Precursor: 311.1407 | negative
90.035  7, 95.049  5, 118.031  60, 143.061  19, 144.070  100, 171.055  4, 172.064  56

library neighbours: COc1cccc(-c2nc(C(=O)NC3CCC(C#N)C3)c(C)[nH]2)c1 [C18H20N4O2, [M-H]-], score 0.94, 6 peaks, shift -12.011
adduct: [M-H]-
neutral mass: 312.1474
formula: C18H20N2O3
precursor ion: C18H19N2O3-
smiles: O=C(OC1(C2CC2)CC1)c1nc(-c2cccc(OC)c2)[nH]c1C
instrument: Bruker timsTOF Pro 2
collision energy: 60 eV
ccs: 185.0
